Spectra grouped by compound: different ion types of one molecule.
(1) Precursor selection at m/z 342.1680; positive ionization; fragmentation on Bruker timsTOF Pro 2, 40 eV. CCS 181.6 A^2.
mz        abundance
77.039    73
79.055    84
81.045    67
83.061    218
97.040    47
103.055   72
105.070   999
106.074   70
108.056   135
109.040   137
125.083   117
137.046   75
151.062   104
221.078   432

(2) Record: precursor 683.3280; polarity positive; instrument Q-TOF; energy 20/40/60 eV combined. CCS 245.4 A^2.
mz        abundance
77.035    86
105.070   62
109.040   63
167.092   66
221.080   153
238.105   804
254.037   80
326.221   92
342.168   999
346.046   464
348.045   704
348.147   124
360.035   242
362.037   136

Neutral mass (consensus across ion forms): 341.1607 from 342.1680 as [M+H]+; 341.1604 from 683.3280 as [2M+H]+
Formula: C16H19N7O2
Fragments: from the [M+H]+ precursor, 221.078 C8H9N6O2+, 151.062 C6H7N4O+, 137.046 C5H5N4O+, 105.070 C8H9+, 79.055 C6H7+
Smiles: Cc1nc(Cn2nnc(NC(=O)NC(C)c3ccccc3)c2C)no1
